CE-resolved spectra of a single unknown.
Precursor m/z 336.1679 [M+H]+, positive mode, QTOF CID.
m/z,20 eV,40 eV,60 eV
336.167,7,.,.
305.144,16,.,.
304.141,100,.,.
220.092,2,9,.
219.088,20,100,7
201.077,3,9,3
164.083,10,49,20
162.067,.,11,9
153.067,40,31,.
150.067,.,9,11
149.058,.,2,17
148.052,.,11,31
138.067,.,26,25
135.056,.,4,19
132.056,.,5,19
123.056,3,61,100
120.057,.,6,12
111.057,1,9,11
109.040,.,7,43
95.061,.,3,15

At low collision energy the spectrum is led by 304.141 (C14H18N5O3+); at high energy, 123.056 (C6H7N2O+) takes over.
- What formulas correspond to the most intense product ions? 304.141 C14H18N5O3+; 164.083 C8H10N3O+; 162.067 C8H8N3O+; 153.067 C7H9N2O2+; 150.067 C7H8N3O+; 148.052 C7H6N3O+; 138.067 C6H8N3O+; 135.056 C7H7N2O+
- What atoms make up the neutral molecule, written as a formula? C15H21N5O4
- Proposed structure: COCc1nn(C)cc1C(=O)NC1COCC1Oc1cnn(C)c1
